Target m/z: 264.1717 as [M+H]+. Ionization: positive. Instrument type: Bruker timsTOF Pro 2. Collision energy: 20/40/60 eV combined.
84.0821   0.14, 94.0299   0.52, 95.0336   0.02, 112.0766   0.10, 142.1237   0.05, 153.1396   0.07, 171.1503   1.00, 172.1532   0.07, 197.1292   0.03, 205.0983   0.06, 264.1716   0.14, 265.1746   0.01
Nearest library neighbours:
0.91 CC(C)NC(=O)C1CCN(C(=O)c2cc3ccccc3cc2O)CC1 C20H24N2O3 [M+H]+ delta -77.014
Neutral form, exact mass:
263.1634
Formula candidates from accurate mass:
C11H22FN3O3 (-0.4 ppm), C14H21N3O2 (+4.0 ppm), C11H25N3O2S (-8.8 ppm); 9 CHNOPSFCl formulas within 10 ppm
Which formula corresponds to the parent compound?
C14H21N3O2
PRECURSOR_FORMULA:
C14H22N3O2+
Note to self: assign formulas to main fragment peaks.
205.0983 C11H13N2O2+, 197.1292 C10H17N2O2+, 171.1503 C9H19N2O+, 153.1396 C9H17N2+, 142.1237 C8H16NO+, 112.0766 C6H10NO+, 94.0299 C5H4NO+, 84.0821 C5H10N+
Library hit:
N-propyl-1-(1H-pyrrole-3-carbonyl)piperidine-3-carboxamide
In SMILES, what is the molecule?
CCCNC(=O)C1CCCN(C(=O)c2cc[nH]c2)C1
